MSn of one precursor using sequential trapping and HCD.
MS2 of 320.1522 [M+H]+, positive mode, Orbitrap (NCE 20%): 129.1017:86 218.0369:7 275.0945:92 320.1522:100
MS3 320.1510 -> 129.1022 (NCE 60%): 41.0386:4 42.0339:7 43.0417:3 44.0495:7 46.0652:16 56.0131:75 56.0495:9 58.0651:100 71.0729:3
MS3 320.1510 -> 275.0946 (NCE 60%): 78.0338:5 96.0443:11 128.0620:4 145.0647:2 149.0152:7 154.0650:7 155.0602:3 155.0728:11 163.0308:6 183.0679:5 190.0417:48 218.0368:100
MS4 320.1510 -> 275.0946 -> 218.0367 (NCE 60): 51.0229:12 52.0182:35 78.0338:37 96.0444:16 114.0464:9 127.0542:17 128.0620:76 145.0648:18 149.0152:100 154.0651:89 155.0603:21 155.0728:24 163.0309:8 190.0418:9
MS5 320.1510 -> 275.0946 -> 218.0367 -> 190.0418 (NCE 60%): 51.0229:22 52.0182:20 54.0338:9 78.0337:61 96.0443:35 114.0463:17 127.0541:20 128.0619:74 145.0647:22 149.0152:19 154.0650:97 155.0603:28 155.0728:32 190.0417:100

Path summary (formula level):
C17H23ClN3O+ -(C11H10ClN)-> C6H13N2O+
C17H23ClN3O+ -(C2H7N)-> C15H16ClN2O+ -(C3H7N)-> C12H9ClNO+ -(CO)-> C11H9ClN+
{"formula": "C17H22ClN3O", "smiles": "CN(C)CCCNC(=O)c1cc(-c2ccc(Cl)cc2)cn1C"}
